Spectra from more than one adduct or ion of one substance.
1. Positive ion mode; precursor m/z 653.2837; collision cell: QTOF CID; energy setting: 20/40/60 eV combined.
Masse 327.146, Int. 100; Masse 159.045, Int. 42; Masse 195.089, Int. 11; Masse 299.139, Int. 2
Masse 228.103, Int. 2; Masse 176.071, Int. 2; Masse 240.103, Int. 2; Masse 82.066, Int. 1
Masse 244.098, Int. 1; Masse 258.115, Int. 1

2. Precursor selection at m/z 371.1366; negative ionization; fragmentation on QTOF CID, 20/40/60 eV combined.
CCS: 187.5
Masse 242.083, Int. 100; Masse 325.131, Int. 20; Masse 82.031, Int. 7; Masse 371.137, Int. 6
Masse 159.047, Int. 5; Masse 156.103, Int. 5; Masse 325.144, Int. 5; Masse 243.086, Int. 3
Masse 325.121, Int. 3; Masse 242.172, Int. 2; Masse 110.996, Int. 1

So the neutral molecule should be 326.1382 from 653.2837 as [2M+H]+; 326.1384 from 371.1366 as [M+HCOO]-.
Formula: C17H18N4O3
Fragments: from the [M+HCOO]- precursor, 325.131 C17H17N4O3-; 242.083 C14H12NO3-; 159.047 C10H7O2-; 82.031 C4H4NO-
Smiles: n1ccn(CC2(O)CCN(C(=O)c3oc4ccccc4c3C)C2)n1
Name: 1-(3-methyl-1-benzofuran-2-carbonyl)-3-[(1H-1,2,3-triazol-1-yl)methyl]pyrrolidin-3-ol
